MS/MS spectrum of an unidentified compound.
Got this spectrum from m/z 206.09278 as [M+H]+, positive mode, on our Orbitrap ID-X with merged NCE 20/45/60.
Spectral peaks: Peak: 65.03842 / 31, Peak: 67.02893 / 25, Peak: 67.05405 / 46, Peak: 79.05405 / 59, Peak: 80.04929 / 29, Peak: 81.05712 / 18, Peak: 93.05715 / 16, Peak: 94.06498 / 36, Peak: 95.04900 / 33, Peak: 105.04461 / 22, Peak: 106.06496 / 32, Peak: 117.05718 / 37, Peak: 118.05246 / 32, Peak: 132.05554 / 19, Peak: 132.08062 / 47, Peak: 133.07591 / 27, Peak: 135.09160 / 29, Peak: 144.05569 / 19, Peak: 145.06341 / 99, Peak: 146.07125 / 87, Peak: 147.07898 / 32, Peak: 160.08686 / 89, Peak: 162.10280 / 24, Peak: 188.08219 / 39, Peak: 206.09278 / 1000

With [M+H]+ as the ion type, we get M = 206.09278 - 1.0073 = 205.0855.
2 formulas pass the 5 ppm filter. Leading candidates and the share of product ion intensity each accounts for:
C10H11N3O2 +1.8 ppm, 96%
C7H12FN3O3 -3.7 ppm, 32%
m/z 145.06341 unexplained by C7H12FN3O3; explained by C10H11N3O2 as C8H7N3+.
C10H11N3O2 (+1.8 ppm, RDBE 7) gives the best fit to the product ions.
Peak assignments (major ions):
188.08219 C10H10N3O+, loss of water (H2O)
160.08686 C9H10N3+, loss of formic acid (or H2O + CO) (CH2O2)
147.07898 C8H9N3+, loss of C2H3O2
146.07125 C8H8N3+, loss of C2H4O2
145.06341 C8H7N3+, loss of C2H5O2
Substructures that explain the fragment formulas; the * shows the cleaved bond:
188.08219 *C(=O)c1cc2nccc(C(C)C)n2n1
160.08686 *c1cc2nccc(C(C)C)n2n1
With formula C10H11N3O2, the structure that explains the spectrum is CC(C)c1ccnc2cc(C(=O)O)nn12.
